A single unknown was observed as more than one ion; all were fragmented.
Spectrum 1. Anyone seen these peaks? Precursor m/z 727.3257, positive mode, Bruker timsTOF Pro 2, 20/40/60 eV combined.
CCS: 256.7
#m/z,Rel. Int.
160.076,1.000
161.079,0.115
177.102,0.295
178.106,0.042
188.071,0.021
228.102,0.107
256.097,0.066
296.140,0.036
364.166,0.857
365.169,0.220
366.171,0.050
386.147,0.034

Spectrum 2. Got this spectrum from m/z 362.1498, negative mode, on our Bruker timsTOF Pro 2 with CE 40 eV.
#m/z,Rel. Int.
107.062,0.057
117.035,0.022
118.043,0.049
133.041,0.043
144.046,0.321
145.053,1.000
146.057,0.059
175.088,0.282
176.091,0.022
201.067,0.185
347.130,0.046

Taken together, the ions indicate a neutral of 363.1592 from 727.3257 as [2M+H]+; 363.1571 from 362.1498 as [M-H]-.
Q: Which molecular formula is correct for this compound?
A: C21H21N3O3
Q: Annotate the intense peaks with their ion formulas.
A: from the [M-H]- precursor, 201.067 C11H9N2O2-; 175.088 C10H11N2O-; 145.053 C9H7NO-; 144.046 C9H6NO-; 107.062 C6H7N2-
Q: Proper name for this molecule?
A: N-{3-[2-(5-methoxy-1H-indol-3-yl)acetamido]phenyl}cyclopropanecarboxamide
Q: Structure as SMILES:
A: COc1ccc2[nH]cc(CC(=O)Nc3cccc(NC(=O)C4CC4)c3)c2c1
